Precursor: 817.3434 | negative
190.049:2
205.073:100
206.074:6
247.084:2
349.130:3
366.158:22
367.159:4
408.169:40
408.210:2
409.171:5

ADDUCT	[2M-H]-
FORMULA	C21H23N5O4
FRAGMENTS	366.158 C19H20N5O3-; 205.073 C9H9N4O2-
NAME	N-{1,3-dimethyl-2,4-dioxo-1H,2H,3H,4H-pyrido[2,3-d]pyrimidin-6-yl}-3-acetamido-3-(4-methylphenyl)propanamide
SMILES	CC(=O)NC(CC(=O)Nc1cnc2c(c1)c(=O)n(C)c(=O)n2C)c1ccc(C)cc1
INSTRUMENT	Bruker timsTOF Pro 2
COLLISION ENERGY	60 eV
CCS	282.6
